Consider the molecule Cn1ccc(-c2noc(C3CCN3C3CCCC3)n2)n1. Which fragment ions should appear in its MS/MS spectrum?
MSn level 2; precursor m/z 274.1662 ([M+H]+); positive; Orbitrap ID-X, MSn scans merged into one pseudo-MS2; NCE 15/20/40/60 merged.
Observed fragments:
41.0386 15 C3H5+
56.0494 55 C3H6N+
69.0697 41 C5H9+
124.1118 100 C8H14N+
274.1663 7 C14H20N5O+
